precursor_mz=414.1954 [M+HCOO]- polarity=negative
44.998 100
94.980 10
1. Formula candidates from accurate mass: C17H33F2NOS2 (+0.1 ppm), C20H24FN5O (+1.9 ppm), C16H29F2NO6 (+2.4 ppm); 20 CHNOPSFCl formulas within 5 ppm
2. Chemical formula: C20H24FN5O
3. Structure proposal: c1cc(F)ccc1CNC(=O)CN1CCN(c2ccc(C3CC3)nn2)CC1
4. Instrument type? Orbitrap ID-X
5. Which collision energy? merged NCE 15/20/60
